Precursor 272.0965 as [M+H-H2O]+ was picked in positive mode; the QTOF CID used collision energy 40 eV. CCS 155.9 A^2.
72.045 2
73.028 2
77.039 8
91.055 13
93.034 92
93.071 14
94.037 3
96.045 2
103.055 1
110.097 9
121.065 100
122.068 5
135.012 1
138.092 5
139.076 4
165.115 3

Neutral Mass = 289.0984
Candidate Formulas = C10H16FN5O2S (-3.8 ppm), C12H19NO5S (+4.8 ppm), C11H20N3O2PS (-5.5 ppm), C14H16N3O2P (+6.1 ppm), C7H20ClN5O3S (+7.8 ppm); 33 CHNOPSFCl formulas within 10 ppm
Formula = C12H19NO5S
Fragments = 121.065 C8H9O+, 93.071 C7H9+, 93.034 C6H5O+
Rdbe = 4
Smiles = CC(C(=O)NC1C2CCC(C2)C1C(=O)O)S(C)(=O)=O
